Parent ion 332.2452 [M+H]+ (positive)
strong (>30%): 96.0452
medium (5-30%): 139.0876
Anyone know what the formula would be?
C18H29N5O
Structure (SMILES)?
o1c(C)cnc1CN(C)CC1CCCN(CC)C1c1cnn(C)c1
Which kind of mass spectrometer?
Bruker timsTOF Pro 2
CE:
40 eV
CCS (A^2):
178.7
